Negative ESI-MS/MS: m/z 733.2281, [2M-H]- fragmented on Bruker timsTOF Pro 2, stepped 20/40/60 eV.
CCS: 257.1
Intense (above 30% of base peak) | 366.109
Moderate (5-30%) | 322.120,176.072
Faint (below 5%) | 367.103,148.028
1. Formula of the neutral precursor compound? C19H17N3O5
2. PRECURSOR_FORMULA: C38H33N6O10-
3. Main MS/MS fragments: 366.109 C19H16N3O5-, 322.120 C18H16N3O3-, 176.072 C10H10NO2-
4. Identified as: 2-{3-[3-(furan-2-yl)-1,2,4-oxadiazol-5-yl]propanoyl}-1,2,3,4-tetrahydroisoquinoline-3-carboxylic acid
5. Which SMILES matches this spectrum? O=C(O)C1Cc2ccccc2CN1C(=O)CCc1nc(-c2ccco2)no1
